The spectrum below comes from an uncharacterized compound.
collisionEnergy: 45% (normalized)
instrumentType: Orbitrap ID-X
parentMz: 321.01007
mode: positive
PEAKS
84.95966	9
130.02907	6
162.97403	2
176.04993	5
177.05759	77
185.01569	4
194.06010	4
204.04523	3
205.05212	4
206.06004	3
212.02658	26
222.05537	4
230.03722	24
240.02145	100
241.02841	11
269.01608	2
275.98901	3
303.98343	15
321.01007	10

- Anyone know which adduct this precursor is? [M+H-H2O]+
- Losses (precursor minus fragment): H3N (ammonia) to 303.98343
- So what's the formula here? C14H11ClN2O4S
- functional_groups: lactam, alcohol, sulfonamide, benzene ring, aryl chloride
- Which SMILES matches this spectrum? NS(=O)(=O)c1cc(C2(O)NC(=O)c3ccccc32)ccc1Cl
- Compound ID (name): chlorthalidone
